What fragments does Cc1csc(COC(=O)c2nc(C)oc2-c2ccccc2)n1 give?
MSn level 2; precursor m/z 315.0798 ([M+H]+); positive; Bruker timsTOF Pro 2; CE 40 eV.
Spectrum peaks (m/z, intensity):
112.022/1.00
72.003/0.15
70.995/0.05
85.011/0.05
114.018/0.05
105.034/0.04
186.056/0.04
130.066/0.04
68.050/0.03
158.061/0.02
Collision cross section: 170.6
